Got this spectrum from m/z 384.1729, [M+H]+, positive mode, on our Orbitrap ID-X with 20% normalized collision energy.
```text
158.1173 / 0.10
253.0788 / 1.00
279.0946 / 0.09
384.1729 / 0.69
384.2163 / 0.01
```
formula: C21H25N3O2S
fragments: 279.0946 C17H15N2S+; 253.0788 C15H13N2S+; 158.1173 C8H16NO2+
class: Benzothiazepines / Dibenzothiazepines
smiles: OCCOCCN1CCN(C2=Nc3ccccc3Sc3ccccc32)CC1
name: quetiapine
